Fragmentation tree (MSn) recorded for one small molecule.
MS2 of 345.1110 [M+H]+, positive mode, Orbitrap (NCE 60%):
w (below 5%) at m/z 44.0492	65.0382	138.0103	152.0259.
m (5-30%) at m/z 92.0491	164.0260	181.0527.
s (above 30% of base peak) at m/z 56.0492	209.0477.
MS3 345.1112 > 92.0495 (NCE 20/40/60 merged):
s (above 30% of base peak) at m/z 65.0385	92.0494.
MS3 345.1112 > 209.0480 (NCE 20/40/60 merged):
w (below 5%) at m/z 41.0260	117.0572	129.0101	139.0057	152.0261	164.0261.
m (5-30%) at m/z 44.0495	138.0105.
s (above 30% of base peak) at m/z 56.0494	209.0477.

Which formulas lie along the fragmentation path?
C17H18ClN4O2+ -(C11H12ClN3O2)-> C6H6N+
C17H18ClN4O2+ -(C7H8N2O)-> C10H10ClN2O+
1. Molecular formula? C17H17ClN4O2
2. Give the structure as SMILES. O=C(CN1CCN(c2cccc(Cl)c2)C1=O)NCc1cccnc1
